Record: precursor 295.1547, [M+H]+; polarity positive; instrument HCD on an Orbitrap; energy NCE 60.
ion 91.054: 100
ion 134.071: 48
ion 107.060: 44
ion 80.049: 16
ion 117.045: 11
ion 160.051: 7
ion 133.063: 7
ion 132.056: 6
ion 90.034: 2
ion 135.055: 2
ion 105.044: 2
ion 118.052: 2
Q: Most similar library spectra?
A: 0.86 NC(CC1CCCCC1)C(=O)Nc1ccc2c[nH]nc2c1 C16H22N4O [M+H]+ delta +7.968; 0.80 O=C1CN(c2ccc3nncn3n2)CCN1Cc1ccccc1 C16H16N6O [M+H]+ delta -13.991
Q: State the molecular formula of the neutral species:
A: C17H18N4O
Q: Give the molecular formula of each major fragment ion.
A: 160.051 C8H6N3O+; 134.071 C7H8N3+; 133.063 C7H7N3+; 117.045 C7H5N2+; 91.054 C7H7+
Q: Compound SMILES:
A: CC(CNC(=O)Nc1ccc2[nH]ncc2c1)c1ccccc1
